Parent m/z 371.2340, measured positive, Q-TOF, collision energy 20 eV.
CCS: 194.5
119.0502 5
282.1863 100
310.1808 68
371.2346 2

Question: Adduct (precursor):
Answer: [M+H]+
Question: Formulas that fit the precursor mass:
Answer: C12H31FN8O2S (-2.0 ppm), C22H30N2O3 (+2.9 ppm), C14H34N4O5S (+4.7 ppm), C27H30O (-7.9 ppm); 43 CHNOPSFCl formulas within 10 ppm
Question: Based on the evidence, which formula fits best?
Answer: C22H30N2O3
Question: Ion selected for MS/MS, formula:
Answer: C22H31N2O3+
Question: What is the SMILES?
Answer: Cc1ccc(C(=O)NC(C(=O)NCCO)C23CC4CC(CC(C4)C2)C3)cc1
